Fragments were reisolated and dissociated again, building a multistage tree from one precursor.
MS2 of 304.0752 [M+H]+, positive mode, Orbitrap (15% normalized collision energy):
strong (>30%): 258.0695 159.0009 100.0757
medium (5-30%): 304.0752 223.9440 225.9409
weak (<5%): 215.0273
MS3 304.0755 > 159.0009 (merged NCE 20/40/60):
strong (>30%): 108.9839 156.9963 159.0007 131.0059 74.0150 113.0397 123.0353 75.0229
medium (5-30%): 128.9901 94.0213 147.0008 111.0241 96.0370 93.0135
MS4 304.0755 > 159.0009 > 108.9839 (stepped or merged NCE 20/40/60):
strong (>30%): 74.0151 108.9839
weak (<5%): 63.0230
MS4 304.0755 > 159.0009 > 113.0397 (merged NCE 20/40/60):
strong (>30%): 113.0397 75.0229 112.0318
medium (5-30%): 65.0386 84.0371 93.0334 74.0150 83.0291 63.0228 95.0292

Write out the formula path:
C13H16ClFNO4+ -(C6H11NO3)-> C7H5ClFO+ -(CH3FO)-> C6H2Cl+
Which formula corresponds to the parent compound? C13H15ClFNO4. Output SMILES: CN(CCCC(=O)O)C(=O)COc1ccc(F)cc1Cl.
